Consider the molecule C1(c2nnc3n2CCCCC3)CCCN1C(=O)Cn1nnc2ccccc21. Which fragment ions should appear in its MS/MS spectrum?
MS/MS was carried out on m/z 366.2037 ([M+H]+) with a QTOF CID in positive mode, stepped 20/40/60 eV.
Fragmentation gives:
high (over 30%): m/z 247.156	366.205
mid (5 to 30%): m/z 104.050	123.079	132.045	136.088	138.103	146.062	150.103	151.111	164.119	178.098	190.134	201.103	205.146	241.146
